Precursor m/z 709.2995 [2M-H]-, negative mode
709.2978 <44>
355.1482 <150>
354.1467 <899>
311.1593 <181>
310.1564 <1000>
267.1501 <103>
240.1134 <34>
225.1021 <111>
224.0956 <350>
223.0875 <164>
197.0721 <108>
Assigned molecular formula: C19H21N3O4. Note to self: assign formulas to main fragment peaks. 354.1467 C19H20N3O4-, 310.1564 C18H20N3O2-, 240.1134 C14H14N3O-, 223.0875 C14H11N2O-, 197.0721 C12H9N2O-. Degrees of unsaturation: 11. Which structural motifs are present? carboxylic acid, amide, benzene ring, pyridine. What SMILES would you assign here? CC(NC(=O)C(C)(C)C(=O)O)c1ccc(NC(=O)c2ccncc2)cc1. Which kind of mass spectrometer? Bruker timsTOF Pro 2. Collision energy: 20/40/60 eV combined. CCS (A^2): 257.5.
